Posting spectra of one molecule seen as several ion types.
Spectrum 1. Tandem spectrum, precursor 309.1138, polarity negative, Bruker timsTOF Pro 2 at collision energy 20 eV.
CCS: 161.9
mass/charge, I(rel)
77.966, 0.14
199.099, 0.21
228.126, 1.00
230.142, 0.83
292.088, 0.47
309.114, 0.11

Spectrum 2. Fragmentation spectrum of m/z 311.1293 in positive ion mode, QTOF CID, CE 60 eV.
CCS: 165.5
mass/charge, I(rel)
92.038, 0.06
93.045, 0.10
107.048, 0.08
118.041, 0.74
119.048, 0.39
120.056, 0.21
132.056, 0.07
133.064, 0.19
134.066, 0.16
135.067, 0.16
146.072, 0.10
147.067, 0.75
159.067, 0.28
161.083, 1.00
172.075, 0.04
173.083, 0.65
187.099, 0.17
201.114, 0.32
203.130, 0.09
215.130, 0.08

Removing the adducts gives 310.1211 from 309.1138 as [M-H]-; 310.1220 from 311.1293 as [M+H]+.
FORMULA	C12H18N6O2S
FRAGMENTS	from the [M+H]+ precursor, 201.114 C11H13N4+, 173.083 C9H9N4+, 161.083 C8H9N4+, 147.067 C7H7N4+, 118.041 C6H4N3+
SMILES	NS(=O)(=O)NCC1CCCN(c2ncnc3[nH]ccc23)C1
